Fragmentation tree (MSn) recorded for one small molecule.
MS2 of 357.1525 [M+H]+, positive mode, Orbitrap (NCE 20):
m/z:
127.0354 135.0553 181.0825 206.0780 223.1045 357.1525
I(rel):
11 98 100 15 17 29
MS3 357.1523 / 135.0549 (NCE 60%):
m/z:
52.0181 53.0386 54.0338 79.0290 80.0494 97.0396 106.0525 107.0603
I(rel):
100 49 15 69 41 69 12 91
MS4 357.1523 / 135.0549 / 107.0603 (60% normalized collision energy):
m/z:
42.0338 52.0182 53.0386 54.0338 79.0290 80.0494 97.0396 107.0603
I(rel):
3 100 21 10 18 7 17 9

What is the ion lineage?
C19H19F2N4O+, minus C12H12F2N2 gives C7H7N2O+, minus CO gives C6H7N2+
Formula: C19H18F2N4O
Smiles: Fc1ccc(C2(c3noc(CCc4cnccn4)n3)CCCC2)c(F)c1
